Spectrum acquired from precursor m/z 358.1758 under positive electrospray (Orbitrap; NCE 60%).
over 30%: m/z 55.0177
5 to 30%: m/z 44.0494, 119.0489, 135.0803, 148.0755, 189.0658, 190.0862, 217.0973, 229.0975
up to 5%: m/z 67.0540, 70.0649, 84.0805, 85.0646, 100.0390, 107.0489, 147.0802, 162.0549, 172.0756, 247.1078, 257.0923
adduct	[M+H]+
candidate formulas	C19H23N3O4 (-0.9 ppm), C14H24ClN7O2 (+1.5 ppm), C11H25ClFN7O3 (-1.7 ppm), C19H26ClF2NO (+4.0 ppm), C15H30F2NO2PS (-5.0 ppm); 27 CHNOPSFCl formulas within 5 ppm
formula	C19H23N3O4
smiles	CCOc1ccc(-c2cc(=O)n(CC(=O)NCC3CCCO3)cn2)cc1
